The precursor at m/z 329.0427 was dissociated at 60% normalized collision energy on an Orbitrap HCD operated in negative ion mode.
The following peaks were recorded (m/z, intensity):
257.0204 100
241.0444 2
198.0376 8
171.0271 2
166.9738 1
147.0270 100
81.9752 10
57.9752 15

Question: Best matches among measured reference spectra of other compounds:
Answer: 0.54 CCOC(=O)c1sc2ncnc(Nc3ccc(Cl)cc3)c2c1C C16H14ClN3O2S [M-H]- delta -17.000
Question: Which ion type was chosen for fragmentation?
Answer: [M-H]-
Question: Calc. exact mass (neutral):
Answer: 330.0497
Question: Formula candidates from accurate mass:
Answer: C16H14N2O2S2 (+0.9 ppm), C18H9F3O3 (-1.2 ppm), C9H15ClF4O6 (+2.0 ppm), C21H8F2O2 (+2.2 ppm), C10H17Cl2FN4OS (+4.7 ppm); 54 CHNOPSFCl formulas within 5 ppm
Question: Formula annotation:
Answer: C16H14N2O2S2
Question: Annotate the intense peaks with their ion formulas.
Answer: 257.0204 C13H9N2S2-
Question: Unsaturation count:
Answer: 11
Question: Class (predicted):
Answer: Organoheterocyclic compounds / Thienopyrimidines
Question: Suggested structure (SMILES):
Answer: n1cnc(SCCC(=O)O)c2c(-c3ccc(C)cc3)csc12
Question: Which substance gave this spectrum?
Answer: TTP 22
